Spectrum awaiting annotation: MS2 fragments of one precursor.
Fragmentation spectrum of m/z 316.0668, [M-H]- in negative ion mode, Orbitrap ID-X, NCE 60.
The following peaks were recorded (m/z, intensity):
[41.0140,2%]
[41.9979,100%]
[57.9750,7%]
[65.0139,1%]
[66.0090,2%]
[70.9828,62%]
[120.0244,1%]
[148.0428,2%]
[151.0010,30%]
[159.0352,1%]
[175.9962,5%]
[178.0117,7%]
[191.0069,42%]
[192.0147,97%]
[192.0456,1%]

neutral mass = 317.0747
formula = C14H12FN5OS
groups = aniline nitrogen, benzene ring, thiazole, aryl fluoride
name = N-[4-(4-Fluoro-phenyl)-3H-thiazol-2-ylidene]-N'-[1-(4-methyl-furazan-3-yl)-ethylidene]-hydrazine
smiles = CC(=NNc1nc(-c2ccc(F)cc2)cs1)c1nonc1C
